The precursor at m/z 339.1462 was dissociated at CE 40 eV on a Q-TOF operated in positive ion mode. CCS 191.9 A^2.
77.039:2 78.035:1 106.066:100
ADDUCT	[M+H]+
FORMULA	C18H18N4O3
FRAGMENTS	106.066 C7H8N+
SMILES	CCn1c(=O)[nH]c2cc(C(=O)NCCc3ccncc3)ccc2c1=O
